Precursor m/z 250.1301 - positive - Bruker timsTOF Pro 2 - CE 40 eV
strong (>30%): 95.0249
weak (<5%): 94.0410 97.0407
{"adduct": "[M+H]+", "formula": "C11H15N5O2", "precursor_ion": "C11H16N5O2+", "fragments": "95.0249 C4H3N2O+", "smiles": "CC(NC(=O)c1ccnn1C(C)C)c1ncon1"}
